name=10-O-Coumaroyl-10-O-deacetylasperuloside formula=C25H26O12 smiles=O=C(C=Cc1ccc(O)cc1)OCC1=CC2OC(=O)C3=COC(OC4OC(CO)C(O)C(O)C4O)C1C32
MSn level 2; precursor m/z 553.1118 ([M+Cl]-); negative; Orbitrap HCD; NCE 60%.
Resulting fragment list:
59.0135(94) [C2H3O2-] | 71.0135(37) [C3H3O2-] | 91.0552(37) [C7H7-] | 117.0343(35) [C8H5O-] | 119.0500(740) [C8H7O-] | 145.0293(87) [C9H5O2-] | 147.0449(999) [C9H7O2-] | 163.0398(320) [C9H7O3-]
